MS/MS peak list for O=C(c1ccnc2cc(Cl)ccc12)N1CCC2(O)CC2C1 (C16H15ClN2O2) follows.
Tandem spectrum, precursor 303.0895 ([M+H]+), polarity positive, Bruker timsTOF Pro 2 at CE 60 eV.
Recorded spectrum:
BEGIN PEAKS
1) (128.050,17%)
2) (163.019,100%)
3) (177.035,6%)
4) (190.042,2%)
END PEAKS
Ion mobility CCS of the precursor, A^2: 170.9
